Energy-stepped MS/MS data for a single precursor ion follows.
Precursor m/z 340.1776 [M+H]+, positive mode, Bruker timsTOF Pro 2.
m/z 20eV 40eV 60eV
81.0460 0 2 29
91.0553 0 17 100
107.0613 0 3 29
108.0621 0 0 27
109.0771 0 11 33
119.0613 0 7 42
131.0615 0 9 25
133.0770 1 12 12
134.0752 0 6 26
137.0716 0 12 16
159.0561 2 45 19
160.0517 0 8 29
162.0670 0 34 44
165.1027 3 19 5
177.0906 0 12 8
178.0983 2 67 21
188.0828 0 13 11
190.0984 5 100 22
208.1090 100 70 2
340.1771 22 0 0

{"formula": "C18H21N5O2", "smiles": "CCn1ccnc1C1OCCC1Nc1nc(-c2ccc(C)cc2)no1"}
